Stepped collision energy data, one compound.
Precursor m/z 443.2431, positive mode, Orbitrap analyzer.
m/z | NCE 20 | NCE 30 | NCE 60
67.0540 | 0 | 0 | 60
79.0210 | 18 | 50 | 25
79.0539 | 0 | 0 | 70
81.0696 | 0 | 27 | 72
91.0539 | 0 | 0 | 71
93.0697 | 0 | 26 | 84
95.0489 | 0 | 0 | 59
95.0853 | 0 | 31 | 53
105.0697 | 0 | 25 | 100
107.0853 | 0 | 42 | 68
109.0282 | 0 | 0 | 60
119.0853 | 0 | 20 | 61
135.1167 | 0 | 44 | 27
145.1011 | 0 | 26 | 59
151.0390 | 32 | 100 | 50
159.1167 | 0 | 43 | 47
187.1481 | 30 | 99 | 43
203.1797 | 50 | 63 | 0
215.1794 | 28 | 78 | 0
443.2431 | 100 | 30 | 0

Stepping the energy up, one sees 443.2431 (C26H35O6+) lose its lead to 105.0697 (C8H9+).
- Adduct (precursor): [M+H]+
- Provide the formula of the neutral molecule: C26H34O6
- Structural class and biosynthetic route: Terpenoids / Steroids
- What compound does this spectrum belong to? Cinobufagin
- Any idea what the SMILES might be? CC(=O)OC1C(c2ccc(=O)oc2)C2(C)CCC3C(CCC4CC(O)CCC43C)C23OC13
